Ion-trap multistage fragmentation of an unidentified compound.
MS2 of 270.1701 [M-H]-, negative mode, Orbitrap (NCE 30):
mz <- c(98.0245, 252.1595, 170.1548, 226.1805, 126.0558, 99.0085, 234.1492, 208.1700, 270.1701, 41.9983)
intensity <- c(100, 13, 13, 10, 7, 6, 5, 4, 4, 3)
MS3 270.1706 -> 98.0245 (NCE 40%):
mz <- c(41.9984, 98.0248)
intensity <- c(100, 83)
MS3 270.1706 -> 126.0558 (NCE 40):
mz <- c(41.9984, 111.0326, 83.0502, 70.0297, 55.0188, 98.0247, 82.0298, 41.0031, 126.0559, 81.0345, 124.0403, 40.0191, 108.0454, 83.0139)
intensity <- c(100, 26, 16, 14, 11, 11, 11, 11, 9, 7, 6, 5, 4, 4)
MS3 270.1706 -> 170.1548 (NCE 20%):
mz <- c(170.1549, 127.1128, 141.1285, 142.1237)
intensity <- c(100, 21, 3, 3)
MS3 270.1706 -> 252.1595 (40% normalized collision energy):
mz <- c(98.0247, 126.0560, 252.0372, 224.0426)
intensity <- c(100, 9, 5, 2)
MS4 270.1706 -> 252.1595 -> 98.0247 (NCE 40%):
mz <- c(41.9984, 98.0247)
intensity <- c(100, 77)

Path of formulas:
C14H24NO4- -(C10H20O2)-> C4H4NO2-
C14H24NO4- -(C8H16O2)-> C6H8NO2-
C14H24NO4- -(C4H4O3)-> C10H20NO-
C14H24NO4- -(H2O)-> C14H22NO3- -(C10H18O)-> C4H4NO2-
Q: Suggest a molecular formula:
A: C14H25NO4
Q: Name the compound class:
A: Lipids and lipid-like molecules > Fatty Acyls > Fatty amides
Q: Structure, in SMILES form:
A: CCCCCCCC(=O)C(C)NC(=O)CCC(=O)O
Q: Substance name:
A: 4-oxo-4-(3-oxodecan-2-ylamino)butanoic acid
